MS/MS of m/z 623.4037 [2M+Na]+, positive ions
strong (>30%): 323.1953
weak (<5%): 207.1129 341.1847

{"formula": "C16H24N6", "smiles": "Cc1c(CN2CCCC2c2ccc(N(C)C)nn2)cnn1C", "instrument": "Bruker timsTOF Pro 2", "collision_energy": "stepped 20/40/60 eV"}
